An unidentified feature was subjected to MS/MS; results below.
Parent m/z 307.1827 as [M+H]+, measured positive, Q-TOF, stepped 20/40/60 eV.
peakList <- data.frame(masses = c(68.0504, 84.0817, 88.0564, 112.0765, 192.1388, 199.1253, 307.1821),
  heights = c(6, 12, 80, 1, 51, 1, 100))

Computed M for [M+H]+: 307.1827 - 1.0073 = 306.1754
Formula: C17H23FN2O2, +3.5 ppm, RDBE 7 (one of 21 candidates at 10 ppm).
Peak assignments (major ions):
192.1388 C12H18NO+, loss of C5H6FNO
88.0564 C4H7FN+, loss of C13H17NO2
84.0817 C5H10N+, loss of C12H14FNO2; tetrahydropyridinium (piperidine type)
68.0504 C4H6N+, loss of C13H18FNO2
Q: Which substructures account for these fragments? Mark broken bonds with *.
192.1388 *N1CCC(Oc2ccc(C)cc2)CC1
88.0564 *C1CC(F)CN1
84.0817 *C1CCN(*)CC1
68.0504 *C1CNC(*)C1
Correct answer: Cc1ccc(OC2CCN(C(=O)C3CC(F)CN3)CC2)cc1 with formula C17H23FN2O2
Without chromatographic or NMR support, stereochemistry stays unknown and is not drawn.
